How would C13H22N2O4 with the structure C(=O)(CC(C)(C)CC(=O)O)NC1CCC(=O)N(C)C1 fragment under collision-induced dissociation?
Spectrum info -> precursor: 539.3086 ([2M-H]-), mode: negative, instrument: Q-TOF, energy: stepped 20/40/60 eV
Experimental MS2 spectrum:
|Mass|Int.|Ion|
|-----|-----|-----|
|269.1510|1000|C13H21N2O4-|
|225.1616|276|C12H21N2O2-|
|251.1403|62|C13H19N2O3-|
|114.0931|31|C6H12NO-|
Ion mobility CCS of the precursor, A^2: 233.8
